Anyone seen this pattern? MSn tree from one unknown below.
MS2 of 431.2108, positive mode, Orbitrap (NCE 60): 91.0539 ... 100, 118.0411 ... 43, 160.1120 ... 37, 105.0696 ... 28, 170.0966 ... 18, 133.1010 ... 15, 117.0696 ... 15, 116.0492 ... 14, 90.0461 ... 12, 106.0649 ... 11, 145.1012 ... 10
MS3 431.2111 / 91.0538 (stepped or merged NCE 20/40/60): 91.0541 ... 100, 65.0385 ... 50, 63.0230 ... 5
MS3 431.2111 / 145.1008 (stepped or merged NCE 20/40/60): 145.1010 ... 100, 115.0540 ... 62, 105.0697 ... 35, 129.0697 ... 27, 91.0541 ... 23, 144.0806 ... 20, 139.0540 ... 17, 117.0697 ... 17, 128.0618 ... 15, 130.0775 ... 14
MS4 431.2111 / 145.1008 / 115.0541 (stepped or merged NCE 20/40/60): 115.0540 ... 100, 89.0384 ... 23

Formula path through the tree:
C22H31N4O3S+, minus C15H24N4O3S gives C7H7+
1. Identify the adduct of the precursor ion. [M+H]+
2. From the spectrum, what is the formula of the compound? C22H30N4O3S
3. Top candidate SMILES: Cc1nn(Cc2ccc(C(=O)NCC3CC3)cc2)c(C)c1S(=O)(=O)N1CCCCC1
4. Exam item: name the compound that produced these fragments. N-(CYCLOPROPYLMETHYL)-4-{[3,5-DIMETHYL-4-(PIPERIDINE-1-SULFONYL)-1H-PYRAZOL-1-YL]METHYL}BENZAMIDE
